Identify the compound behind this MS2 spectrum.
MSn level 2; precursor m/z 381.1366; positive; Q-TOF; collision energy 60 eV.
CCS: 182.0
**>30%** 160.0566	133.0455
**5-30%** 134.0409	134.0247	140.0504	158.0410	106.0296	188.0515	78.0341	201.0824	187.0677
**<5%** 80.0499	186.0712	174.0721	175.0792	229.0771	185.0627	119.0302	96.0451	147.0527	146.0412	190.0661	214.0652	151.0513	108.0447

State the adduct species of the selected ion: [M+H]+
Monoisotopic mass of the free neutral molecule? 380.1285
Molecular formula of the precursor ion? C20H18FN4O3+
Fragmentation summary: 188.0515 C11H7FNO+, 160.0566 C10H7FN+, 158.0410 C10H5FN+
What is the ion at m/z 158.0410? C10H5FN+
Loss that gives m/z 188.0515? C9H11N3O2
Write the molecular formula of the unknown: C20H17FN4O3
Ring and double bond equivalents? 14
Structural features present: amide; benzene ring; pyridine; pyrrolidine; aryl fluoride
Annotated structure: Cc1nc2cc(F)ccc2cc1C(=O)N1CC2CC1C2c1ocnc1C(N)=O
